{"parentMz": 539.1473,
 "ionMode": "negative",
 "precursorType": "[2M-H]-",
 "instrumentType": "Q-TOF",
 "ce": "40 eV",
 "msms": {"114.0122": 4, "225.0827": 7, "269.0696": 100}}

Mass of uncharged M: 270.0771. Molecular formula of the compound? C12H15ClN2O3. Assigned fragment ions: 269.0696 C12H14ClN2O3-, 114.0122 C5H5ClN-. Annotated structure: Cn1cc(Cl)cc1C(=O)NC(C)(C(=O)O)C1CC1.
